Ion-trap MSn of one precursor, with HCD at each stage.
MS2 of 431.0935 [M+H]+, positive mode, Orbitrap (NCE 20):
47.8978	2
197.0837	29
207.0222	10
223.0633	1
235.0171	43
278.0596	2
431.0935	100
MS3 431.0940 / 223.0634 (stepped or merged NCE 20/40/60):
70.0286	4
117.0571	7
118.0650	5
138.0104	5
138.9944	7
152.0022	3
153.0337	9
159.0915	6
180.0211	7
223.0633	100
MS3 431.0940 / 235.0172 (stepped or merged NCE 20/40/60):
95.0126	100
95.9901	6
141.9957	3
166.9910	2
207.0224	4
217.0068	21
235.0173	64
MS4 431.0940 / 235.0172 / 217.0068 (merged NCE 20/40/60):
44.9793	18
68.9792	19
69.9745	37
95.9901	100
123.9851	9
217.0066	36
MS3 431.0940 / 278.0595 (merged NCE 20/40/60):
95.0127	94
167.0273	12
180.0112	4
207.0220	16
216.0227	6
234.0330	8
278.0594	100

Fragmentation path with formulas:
C20H20ClN4O3S+, minus C9H8N2O2S gives C11H12ClN2O+
C20H20ClN4O3S+, minus C10H13ClN2 gives C10H7N2O3S+, minus H2O gives C10H5N2O2S+
C20H20ClN4O3S+, minus C8H8ClN gives C12H12N3O3S+
1. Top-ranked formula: C20H19ClN4O3S
2. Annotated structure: O=C(Nc1nc(CC(=O)N2CCN(c3cccc(Cl)c3)CC2)cs1)c1ccco1
